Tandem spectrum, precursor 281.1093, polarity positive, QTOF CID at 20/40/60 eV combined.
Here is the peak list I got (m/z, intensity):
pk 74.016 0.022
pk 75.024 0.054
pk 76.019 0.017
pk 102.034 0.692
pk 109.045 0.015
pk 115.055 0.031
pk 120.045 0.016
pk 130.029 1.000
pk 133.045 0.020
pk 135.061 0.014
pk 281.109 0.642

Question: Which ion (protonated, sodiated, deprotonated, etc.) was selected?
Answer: [M+H]+
Question: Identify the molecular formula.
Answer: C17H13FN2O
Question: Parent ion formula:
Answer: C17H14FN2O+
Question: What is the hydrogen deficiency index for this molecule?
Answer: 12
Question: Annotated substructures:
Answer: amide, nitrile, benzene ring, aryl fluoride
Question: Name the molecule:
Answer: 4-(8-fluoro-1,2,3,4-tetrahydroisoquinoline-2-carbonyl)benzonitrile
Question: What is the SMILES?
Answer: N#Cc1ccc(C(=O)N2CCc3cccc(F)c3C2)cc1
